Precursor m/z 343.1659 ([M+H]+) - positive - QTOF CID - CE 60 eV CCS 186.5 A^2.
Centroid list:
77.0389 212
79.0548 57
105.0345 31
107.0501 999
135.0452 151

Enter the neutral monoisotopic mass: 342.1580
Substructure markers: 135.0452 = methylenedioxybenzyl or methoxybenzoyl, 107.0501 = hydroxybenzyl, 77.0389 = phenyl
Which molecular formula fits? C19H22N2O4
Calculate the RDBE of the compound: 10
Translate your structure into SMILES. c1c(CNC(=O)NCc2ccc(OC(C)C)cc2)ccc2c1OCO2
